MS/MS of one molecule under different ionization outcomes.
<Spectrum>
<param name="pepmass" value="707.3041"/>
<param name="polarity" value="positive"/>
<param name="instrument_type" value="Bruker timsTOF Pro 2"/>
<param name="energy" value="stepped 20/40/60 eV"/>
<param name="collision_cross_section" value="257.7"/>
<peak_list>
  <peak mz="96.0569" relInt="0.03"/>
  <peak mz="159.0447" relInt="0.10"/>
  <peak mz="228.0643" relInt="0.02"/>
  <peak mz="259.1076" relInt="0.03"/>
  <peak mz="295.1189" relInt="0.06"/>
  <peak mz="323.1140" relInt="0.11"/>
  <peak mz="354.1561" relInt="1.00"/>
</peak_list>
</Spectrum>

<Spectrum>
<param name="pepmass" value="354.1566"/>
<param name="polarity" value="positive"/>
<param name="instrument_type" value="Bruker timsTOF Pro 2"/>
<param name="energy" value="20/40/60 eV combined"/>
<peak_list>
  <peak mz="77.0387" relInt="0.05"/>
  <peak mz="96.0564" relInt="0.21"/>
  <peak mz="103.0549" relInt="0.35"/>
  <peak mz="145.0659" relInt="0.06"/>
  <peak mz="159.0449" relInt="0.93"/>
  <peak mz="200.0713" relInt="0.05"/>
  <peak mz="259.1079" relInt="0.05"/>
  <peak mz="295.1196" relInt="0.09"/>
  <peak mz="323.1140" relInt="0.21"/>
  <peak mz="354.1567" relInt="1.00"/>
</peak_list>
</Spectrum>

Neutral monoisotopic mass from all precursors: 353.1484 from 707.3041 as [2M+H]+, 353.1493 from 354.1566 as [M+H]+.
Molecular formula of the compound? C18H19N5O3
Assign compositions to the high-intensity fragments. from the [M+H]+ precursor, 323.1140 C17H15N4O3+; 295.1196 C16H15N4O2+; 159.0449 C10H7O2+; 103.0549 C8H7+; 96.0564 C4H6N3+
Propose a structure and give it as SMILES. CNC(=O)C1Cn2c(C)nnc2CN1C(=O)c1cc2cccc(C)c2o1
